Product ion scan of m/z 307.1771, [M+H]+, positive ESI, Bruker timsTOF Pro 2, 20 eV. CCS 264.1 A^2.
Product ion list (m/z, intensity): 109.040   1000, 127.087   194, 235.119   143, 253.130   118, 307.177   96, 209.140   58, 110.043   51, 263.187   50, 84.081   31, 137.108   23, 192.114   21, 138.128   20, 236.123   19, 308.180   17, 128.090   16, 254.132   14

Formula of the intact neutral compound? C15H22N4O3. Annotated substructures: amide; carbamate; piperidine; pyrazole. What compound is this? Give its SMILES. Cn1cc(C(=O)NC2CCN(C(=O)OCC3CC3)CC2)cn1.
